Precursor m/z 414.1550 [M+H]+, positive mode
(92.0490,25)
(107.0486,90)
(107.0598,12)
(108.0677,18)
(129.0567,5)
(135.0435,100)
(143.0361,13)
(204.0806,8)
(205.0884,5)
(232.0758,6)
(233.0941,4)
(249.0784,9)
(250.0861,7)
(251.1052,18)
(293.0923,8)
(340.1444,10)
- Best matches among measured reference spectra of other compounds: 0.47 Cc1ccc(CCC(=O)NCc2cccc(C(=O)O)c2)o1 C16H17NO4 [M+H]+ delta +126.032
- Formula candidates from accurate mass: C21H21F2N5S (-2.1 ppm), C23H19N5O3 (-2.6 ppm), C16H24F4N3O3P (-3.4 ppm), C14H27F4NO6S (-4.4 ppm), C17H25Cl2N7O (-4.9 ppm); 73 CHNOPSFCl formulas within 5 ppm
- So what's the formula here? C23H19N5O3
- Fragment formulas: 135.0435 C8H7O2+, 108.0677 C6H8N2+, 107.0598 C6H7N2+, 107.0486 C7H7O+, 92.0490 C6H6N+
- Proposed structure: O=C(O)c1ccc(Cn2cc(-c3ccc(C(=O)NCc4cccnc4)cc3)nn2)cc1
- Which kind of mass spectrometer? Orbitrap ID-X
- Energy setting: NCE 60%
